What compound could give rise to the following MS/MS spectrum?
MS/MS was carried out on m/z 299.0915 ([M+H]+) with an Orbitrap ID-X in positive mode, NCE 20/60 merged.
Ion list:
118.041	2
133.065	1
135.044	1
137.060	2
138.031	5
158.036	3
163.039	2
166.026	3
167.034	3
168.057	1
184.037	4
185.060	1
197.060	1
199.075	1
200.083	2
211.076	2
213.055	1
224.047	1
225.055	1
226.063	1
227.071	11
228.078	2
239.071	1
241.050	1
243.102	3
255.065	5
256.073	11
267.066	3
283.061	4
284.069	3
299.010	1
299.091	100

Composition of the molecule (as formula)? C17H14O5
Inferred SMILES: COc1ccc(-c2coc3cc(OC)cc(O)c3c2=O)cc1
What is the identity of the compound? 5-Hydroxy-4',7-dimethoxyisoflavone
